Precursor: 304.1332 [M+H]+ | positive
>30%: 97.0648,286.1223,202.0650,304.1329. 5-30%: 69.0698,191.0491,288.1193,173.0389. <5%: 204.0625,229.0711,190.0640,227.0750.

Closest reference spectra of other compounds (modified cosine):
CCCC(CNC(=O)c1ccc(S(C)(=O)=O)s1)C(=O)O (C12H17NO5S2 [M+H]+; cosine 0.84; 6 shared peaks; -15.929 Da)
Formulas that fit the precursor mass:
C12H21N3O4S (+2.1 ppm), C10H23F2N3OS2 (+2.8 ppm), C15H20F3NS (-3.1 ppm), C12H21F4NOS (-6.8 ppm), C8H14F5N7 (+9.4 ppm); 38 CHNOPSFCl formulas within 10 ppm
Chemical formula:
C12H21N3O4S
What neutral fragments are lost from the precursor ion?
H2O (water) to 286.1223
Identify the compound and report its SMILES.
CC(C)c1nc(S(=O)(=O)NCC(C(=O)O)C(C)C)c[nH]1
MS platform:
Bruker timsTOF Pro 2
Energy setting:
20 eV
Collision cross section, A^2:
168.6
